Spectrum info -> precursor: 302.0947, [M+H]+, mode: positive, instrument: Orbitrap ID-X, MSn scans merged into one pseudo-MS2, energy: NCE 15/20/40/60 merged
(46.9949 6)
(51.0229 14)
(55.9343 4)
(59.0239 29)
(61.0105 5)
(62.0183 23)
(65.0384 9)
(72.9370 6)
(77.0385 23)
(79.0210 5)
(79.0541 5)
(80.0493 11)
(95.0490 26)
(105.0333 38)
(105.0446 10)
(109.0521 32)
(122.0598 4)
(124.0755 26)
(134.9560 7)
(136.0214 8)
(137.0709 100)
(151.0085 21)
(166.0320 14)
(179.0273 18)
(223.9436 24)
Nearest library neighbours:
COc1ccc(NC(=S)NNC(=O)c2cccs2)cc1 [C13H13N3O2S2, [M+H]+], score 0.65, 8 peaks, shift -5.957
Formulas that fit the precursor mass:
C8H18ClFN5O2P (+1.2 ppm), C15H15N3O2S (-3.6 ppm), C13H9F2N7 (-4.4 ppm); 21 CHNOPSFCl formulas within 5 ppm
Chemical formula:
C15H15N3O2S
Precursor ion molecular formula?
C15H16N3O2S+
Indicative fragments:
105.0333 = benzoyl, 77.0385 = phenyl
Deduced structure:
COc1ccccc1NC(=S)NNC(=O)c1ccccc1
